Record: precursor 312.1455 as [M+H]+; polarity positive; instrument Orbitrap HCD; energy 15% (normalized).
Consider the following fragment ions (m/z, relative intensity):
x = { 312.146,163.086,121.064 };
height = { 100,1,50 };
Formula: C16H17N5O2
Precursor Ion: C16H18N5O2+
Diagnostic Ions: 121.064 = methoxybenzyl
Smiles: n1oc(C2CCc3ncnn3C2)nc1Cc1ccc(OC)cc1
